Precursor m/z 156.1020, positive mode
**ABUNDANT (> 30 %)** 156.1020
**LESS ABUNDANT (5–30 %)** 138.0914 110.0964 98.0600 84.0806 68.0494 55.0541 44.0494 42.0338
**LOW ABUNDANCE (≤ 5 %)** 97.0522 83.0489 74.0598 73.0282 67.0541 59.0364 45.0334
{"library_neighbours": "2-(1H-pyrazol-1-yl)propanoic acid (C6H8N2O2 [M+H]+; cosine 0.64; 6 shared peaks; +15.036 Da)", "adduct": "[M+H]+", "neutral_mass": "155.0946", "formula": "C8H13NO2", "precursor_ion": "C8H14NO2+", "fragments": "138.0914 C8H12NO+, 110.0964 C7H12N+, 98.0600 C5H8NO+, 84.0806 C5H10N+, 42.0338 C2H4N+", "diagnostic_ions": "84.0806 = tetrahydropyridinium (piperidine type)", "np_class": "Alkaloids > Ornithine alkaloids", "smiles": "O1C2C1C1CC(O)CC2N1C", "name": "Scopine", "reported_from": "Datura stramonium, Anthocercis myosotidea", "instrument": "Orbitrap ID-X, MSn scans merged into one pseudo-MS2", "collision_energy": "stepped or merged NCE 20/40/45/60"}
